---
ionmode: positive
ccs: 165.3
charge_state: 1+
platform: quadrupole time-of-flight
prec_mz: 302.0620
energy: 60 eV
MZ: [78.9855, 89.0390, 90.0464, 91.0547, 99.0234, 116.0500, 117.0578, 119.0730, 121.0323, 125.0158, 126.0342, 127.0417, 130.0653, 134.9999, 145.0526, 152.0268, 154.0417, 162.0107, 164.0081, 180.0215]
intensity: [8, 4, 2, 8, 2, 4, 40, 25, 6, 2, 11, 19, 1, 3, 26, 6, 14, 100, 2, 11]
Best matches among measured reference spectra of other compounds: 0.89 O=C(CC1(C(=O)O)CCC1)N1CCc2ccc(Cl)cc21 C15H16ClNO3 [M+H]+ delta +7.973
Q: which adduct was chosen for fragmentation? [M+H]+
What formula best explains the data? C13H16ClNO3S
What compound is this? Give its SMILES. CS(=O)(=O)CCCC(=O)N1CCc2c(Cl)cccc21
Name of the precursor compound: 1-(4-chloro-2,3-dihydro-1H-indol-1-yl)-4-methanesulfonylbutan-1-one
